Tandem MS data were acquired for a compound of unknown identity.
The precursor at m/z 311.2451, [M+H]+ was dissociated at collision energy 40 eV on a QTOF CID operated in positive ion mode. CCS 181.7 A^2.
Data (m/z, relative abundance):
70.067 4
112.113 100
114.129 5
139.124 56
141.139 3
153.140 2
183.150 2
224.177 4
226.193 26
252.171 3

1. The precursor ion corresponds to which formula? C16H31N4O2+
2. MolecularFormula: C16H30N4O2
3. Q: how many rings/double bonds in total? 4
4. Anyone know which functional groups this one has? lactam, tertiary amine, urea, piperazine
5. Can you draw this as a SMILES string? CC(C)NC(=O)N1CCN(C2CCCN(C(C)C)C2=O)CC1
6. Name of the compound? 4-[2-oxo-1-(propan-2-yl)piperidin-3-yl]-N-(propan-2-yl)piperazine-1-carboxamide
